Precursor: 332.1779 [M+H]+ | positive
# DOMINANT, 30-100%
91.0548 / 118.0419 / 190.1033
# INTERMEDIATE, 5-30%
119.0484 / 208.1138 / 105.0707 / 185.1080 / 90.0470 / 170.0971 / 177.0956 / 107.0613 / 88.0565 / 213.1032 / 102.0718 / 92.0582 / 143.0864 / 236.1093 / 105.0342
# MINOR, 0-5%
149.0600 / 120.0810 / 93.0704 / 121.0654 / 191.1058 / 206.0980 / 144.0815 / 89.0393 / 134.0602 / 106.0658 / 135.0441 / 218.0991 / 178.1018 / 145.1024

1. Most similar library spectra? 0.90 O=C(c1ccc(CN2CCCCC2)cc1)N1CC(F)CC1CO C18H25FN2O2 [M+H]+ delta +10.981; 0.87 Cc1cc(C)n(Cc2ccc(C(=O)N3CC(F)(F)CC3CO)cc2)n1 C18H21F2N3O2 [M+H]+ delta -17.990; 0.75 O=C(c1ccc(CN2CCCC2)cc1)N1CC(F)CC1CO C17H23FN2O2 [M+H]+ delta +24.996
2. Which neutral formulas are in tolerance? C9H24F2N7O2P (+2.7 ppm), C18H22FN3O2 (+3.1 ppm), C10H21N9O4 (-3.1 ppm), C10H27ClFN7S (-4.5 ppm), C11H19F2N9O (+7.7 ppm); 36 CHNOPSFCl formulas within 10 ppm
3. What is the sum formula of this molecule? C18H22FN3O2
4. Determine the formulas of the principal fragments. 208.1138 C12H15FNO+; 190.1033 C12H13FN+; 91.0548 C7H7+
5. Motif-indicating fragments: 91.0548 = benzyl/tropylium
6. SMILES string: Cc1cc(C)n(Cc2ccc(C(=O)N3CC(F)CC3CO)cc2)n1
7. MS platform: Bruker timsTOF Pro 2
8. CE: 40 eV
